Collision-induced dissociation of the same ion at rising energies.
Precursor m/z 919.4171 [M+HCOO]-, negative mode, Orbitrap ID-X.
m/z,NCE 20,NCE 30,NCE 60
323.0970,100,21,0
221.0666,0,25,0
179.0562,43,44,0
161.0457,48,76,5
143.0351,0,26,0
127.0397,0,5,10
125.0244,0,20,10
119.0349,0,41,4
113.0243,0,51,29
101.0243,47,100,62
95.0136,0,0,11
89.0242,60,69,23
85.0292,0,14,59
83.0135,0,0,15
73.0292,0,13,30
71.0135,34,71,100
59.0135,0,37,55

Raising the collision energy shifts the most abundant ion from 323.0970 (C12H19O10-) to 71.0135 (C3H3O2-).
FRAGMENTS	323.0970 C12H19O10-; 221.0666 C8H13O7-; 179.0562 C6H11O6-; 161.0457 C6H9O5-; 143.0351 C6H7O4-; 127.0397 C6H7O3-; 125.0244 C6H5O3-; 119.0349 C4H7O4-
FORMULA	C42H66O19
SMILES	COC1C(O)C(OC2CCC3(C)C(CCC4C3CCC35COC6(COC(=O)C6)C3CCC45O)C2)OC(C)C1OC1OC(CO)C(OC2OC(CO)C(O)C(O)C2O)C(O)C1O
